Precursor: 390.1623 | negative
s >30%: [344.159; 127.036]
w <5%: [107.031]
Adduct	[M+HCOO]-
Formula	C19H21F2N3O
Precursor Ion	C20H22F2N3O3-
Groups	amide, tertiary amine, benzene ring, pyridine, piperidine, aryl fluoride
Smiles	O=C(Cc1ccc(F)c(F)c1)NC1CCN(Cc2cccnc2)CC1
Instrument	Bruker timsTOF Pro 2
Collision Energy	stepped 20/40/60 eV
Ccs	195.4
